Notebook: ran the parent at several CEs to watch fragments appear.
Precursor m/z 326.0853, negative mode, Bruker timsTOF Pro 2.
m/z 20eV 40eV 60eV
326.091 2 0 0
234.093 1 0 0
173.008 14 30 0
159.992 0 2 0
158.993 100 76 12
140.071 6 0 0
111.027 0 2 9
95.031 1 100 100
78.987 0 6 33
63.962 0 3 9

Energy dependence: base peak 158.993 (C6H4FO2S-) at low CE -> 95.031 (C6H4F-) at high CE.
Precursor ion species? [M-H]-. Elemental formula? C15H18FNO4S. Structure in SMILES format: C1OCCC12CC2C(=O)NCCS(=O)(=O)c1ccc(F)cc1.
